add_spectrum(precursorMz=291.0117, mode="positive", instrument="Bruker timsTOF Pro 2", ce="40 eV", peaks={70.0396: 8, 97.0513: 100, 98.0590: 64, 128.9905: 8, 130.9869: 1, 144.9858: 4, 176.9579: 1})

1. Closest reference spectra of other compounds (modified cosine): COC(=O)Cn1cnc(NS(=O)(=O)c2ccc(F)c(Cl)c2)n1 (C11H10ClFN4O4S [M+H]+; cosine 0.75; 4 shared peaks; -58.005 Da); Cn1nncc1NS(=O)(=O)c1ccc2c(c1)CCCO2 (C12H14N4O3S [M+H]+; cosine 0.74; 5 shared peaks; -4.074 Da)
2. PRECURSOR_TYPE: [M+H]+
3. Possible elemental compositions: C9H14Cl2FO3P (+0.9 ppm), C9H8ClFN4O2S (+1.3 ppm), C8H15ClO5S2 (-1.8 ppm), C11H5F3O6 (+2.1 ppm), C8H10Cl2F2N2O3 (+2.7 ppm); 61 CHNOPSFCl formulas within 10 ppm
4. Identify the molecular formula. C9H8ClFN4O2S
5. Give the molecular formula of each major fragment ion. 128.9905 C6H3ClF+, 97.0513 C3H5N4+, 70.0396 C2H4N3+
6. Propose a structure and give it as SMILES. Clc1cc(F)ccc1S(=O)(=O)Nc1ncnn1C
